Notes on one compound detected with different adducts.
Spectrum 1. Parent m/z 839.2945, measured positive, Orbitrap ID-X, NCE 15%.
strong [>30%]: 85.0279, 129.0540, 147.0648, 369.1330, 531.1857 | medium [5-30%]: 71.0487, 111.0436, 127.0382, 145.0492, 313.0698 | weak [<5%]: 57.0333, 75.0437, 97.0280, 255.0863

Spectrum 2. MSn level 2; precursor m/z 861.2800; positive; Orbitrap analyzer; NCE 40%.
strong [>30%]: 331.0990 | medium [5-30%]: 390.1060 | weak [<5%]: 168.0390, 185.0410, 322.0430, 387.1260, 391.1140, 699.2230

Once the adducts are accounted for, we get 838.2872 from 839.2945 as [M+H]+, 838.2908 from 861.2800 as [M+Na]+.
What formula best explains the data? C39H50O20. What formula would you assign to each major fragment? from the [M+Na]+ precursor, 391.1140 C21H20NaO6+; 390.1060 C21H19NaO6+; 331.0990 C12H20NaO9+. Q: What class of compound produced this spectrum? Flavonoid glycosides. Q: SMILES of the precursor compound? COc1ccc(-c2oc3c(CC=C(C)C)c(OC4OC(CO)C(O)C(O)C4O)cc(O)c3c(=O)c2OC2OC(C)C(O)C(O)C2OC2OC(CO)C(O)C(O)C2O)cc1. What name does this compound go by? Epimedin A. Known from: Vancouveria hexandra, Epimedium sagittatum, Epimedium diphyllum and others.
